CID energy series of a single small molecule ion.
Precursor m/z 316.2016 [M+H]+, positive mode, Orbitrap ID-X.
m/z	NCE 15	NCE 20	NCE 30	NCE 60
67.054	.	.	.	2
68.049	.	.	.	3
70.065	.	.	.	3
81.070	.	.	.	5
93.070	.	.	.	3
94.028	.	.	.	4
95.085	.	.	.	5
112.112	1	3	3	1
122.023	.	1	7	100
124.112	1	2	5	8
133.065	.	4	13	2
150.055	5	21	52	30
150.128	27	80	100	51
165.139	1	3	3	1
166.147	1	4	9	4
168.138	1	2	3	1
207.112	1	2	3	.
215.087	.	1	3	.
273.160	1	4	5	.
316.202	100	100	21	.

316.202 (C18H26N3O2+) is most intense at low collision energy but is overtaken by 122.023 (C6H4NO2+) at high collision energy.
{"fragments": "150.128 C10H16N+, 150.055 C8H8NO2+, 122.023 C6H4NO2+", "formula": "C18H25N3O2", "smiles": "n1cc(C(=O)N2CC(N3CC4CCCC4C3)C2)ccc1OCC"}
